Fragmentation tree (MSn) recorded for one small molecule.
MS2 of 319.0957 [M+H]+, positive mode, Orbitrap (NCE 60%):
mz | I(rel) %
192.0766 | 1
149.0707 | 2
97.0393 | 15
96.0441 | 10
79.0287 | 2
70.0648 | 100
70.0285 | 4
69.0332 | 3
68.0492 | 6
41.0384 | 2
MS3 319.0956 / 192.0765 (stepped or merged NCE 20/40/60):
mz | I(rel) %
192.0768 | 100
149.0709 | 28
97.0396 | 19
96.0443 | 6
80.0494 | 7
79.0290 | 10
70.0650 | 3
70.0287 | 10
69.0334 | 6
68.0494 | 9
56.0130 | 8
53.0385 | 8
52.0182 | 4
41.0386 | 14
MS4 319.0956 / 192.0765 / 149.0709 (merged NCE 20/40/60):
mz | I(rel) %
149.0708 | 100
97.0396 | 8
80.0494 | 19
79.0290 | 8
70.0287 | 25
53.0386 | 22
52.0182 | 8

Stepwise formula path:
C15H16ClN4O2+, minus C6H6ClN gives C9H10N3O2+, minus CHNO gives C8H9N2O+
Elemental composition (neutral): C15H15ClN4O2
Proposed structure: O=C(Nc1ccc(Cl)cc1)N1CCC(Oc2ccncn2)C1
